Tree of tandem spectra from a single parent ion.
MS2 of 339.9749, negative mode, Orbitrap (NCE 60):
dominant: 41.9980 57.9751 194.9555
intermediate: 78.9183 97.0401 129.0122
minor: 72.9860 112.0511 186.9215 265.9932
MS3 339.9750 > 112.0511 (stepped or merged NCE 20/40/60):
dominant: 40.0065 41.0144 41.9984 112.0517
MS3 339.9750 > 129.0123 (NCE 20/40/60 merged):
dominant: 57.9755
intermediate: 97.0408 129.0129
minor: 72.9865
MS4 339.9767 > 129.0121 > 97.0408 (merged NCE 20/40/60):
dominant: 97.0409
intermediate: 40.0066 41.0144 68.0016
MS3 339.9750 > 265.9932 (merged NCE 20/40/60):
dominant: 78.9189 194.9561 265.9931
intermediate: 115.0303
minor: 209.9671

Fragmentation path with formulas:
C12H11BrN3O2S- -(C8H6BrNO)-> C4H5N2OS- -(S)-> C4H5N2O-
ADDUCT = [M-H]-
FORMULA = C12H12BrN3O2S
SMILES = CCc1nnc(SCC(=O)Nc2cccc(Br)c2)o1
